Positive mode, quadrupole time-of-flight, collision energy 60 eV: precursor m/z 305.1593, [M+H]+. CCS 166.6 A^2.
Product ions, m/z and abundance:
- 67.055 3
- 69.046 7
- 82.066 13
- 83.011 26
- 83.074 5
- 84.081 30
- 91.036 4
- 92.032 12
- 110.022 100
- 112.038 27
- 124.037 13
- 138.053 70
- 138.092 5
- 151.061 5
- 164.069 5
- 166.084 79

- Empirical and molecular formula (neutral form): C13H19F3N4O
- Inferred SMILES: O=C(CCn1cccn1)NC1CCCN(CC(F)(F)F)C1
